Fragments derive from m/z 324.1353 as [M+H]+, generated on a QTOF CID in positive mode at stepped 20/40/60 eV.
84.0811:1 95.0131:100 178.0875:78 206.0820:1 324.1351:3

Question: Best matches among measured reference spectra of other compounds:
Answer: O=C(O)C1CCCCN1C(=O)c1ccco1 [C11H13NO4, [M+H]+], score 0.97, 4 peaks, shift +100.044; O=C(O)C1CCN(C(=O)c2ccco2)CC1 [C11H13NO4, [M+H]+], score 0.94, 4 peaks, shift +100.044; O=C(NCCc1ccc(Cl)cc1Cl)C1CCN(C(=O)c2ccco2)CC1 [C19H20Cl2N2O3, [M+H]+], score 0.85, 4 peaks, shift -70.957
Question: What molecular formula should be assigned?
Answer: C18H17N3O3
Question: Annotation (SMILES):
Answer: O=C(c1ccoc1)N1CCCCC1c1nc(-c2ccccc2)no1
